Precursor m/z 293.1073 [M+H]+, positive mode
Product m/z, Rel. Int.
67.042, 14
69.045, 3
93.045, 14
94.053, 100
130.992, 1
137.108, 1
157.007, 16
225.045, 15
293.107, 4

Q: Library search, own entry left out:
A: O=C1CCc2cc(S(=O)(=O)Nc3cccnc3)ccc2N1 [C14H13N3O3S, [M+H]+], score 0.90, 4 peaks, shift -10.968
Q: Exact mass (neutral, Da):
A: 292.0994
Q: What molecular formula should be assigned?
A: C13H16N4O2S
Q: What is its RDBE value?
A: 8
Q: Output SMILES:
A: c1c(S(=O)(=O)Nc2cccnc2)cnn1C1CCCC1
Q: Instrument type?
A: Bruker timsTOF Pro 2
Q: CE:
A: 40 eV
Q: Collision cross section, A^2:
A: 174.5
